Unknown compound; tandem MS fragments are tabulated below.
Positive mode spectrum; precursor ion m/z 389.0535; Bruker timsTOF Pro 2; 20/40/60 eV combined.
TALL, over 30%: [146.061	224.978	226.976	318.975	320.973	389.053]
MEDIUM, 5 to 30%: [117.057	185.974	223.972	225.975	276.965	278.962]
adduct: [M+H]+
formula: C15H21BrN2O3S
smiles: O=S(=O)(c1cc2c(cc1Br)NC(=O)CC2)N(C)C(CC)CC
